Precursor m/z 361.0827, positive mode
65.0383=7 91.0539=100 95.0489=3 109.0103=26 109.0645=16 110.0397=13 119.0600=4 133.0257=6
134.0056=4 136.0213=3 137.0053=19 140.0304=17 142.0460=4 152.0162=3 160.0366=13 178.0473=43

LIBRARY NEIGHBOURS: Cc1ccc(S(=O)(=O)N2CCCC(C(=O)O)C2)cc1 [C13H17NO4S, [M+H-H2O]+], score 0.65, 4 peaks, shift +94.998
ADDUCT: [M+H]+
FORMULA: C15H15F3N2O3S
FRAGMENTS: 160.0366 C7H5F3N+; 142.0460 C7H6F2N+; 140.0304 C7H4F2N+; 137.0053 C7H5OS+; 110.0397 C6H5FN+; 109.0645 C7H9O+; 109.0103 C6H5S+; 91.0539 C7H7+
DIAGNOSTIC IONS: 91.0539 = benzyl/tropylium
SMILES: COCc1ccccc1S(=O)(=O)NCc1cccc(C(F)(F)F)n1
INSTRUMENT: Orbitrap ID-X
COLLISION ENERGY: NCE 60
